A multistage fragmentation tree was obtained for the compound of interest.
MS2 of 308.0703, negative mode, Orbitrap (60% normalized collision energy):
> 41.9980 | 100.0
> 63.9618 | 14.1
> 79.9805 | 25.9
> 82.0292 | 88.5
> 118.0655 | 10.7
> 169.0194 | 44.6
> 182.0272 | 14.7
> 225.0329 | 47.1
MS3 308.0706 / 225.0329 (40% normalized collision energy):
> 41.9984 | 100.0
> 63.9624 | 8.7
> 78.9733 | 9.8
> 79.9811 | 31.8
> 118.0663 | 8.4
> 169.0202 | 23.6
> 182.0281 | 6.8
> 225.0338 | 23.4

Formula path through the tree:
C13H14N3O4S-, minus C4H5NO gives C9H9N2O3S-
Adduct: [M-H]-
Formula: C13H15N3O4S
Smiles: Cc1cc(C(=O)NCCc2ccc(S(N)(=O)=O)cc2)no1
